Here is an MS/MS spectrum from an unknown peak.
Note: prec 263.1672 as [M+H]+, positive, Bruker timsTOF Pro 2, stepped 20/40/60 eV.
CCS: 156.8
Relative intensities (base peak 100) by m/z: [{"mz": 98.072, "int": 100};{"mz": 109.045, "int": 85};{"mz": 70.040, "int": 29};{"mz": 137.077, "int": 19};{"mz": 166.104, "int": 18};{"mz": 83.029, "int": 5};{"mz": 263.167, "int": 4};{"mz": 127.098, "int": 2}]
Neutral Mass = 262.1594
Precursor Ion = C14H20FN4+
Fragments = 166.104 C10H13FN+, 137.077 C9H10F+, 109.045 C7H6F+, 98.072 C4H8N3+, 70.040 C2H4N3+
Diagnostic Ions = 109.045 = fluorobenzyl
Formula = C14H19FN4
Rdbe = 7
Groups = secondary amine, benzene ring, aryl fluoride
Smiles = CCn1cnnc1CNC(C)Cc1ccc(F)cc1
